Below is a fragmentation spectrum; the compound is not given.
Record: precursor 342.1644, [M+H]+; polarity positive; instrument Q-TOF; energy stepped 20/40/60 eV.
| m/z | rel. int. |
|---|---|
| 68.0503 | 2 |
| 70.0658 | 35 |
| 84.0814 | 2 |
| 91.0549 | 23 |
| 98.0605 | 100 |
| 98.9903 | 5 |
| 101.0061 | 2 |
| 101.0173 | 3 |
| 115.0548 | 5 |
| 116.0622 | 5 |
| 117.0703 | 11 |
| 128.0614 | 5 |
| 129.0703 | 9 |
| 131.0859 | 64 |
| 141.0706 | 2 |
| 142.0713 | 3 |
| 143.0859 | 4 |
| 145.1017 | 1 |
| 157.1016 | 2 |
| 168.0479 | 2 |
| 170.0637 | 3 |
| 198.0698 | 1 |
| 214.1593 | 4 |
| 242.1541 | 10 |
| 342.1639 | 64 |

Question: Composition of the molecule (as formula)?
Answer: C19H23N3OS
Question: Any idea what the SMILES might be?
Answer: c1(C(=O)N2CCCC2CC2CCCc3ccccc32)snnc1C
